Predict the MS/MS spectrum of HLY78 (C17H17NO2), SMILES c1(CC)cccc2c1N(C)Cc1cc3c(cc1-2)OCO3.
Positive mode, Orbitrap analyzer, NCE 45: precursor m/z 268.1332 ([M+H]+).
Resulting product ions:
tall (>30%) at m/z 209.084 [C14H11NO+], 210.092 [C14H12NO+], 210.128 [C15H16N+], 238.123 [C16H16NO+], 239.094 [C15H13NO2+], 252.102 [C16H14NO2+].
medium (5-30%) at m/z 181.089 [C13H11N+], 182.097 [C13H12N+], 223.100 [C15H13NO+], 224.071 [C14H10NO2+], 240.102 [C15H14NO2+], 253.110 [C16H15NO2+].
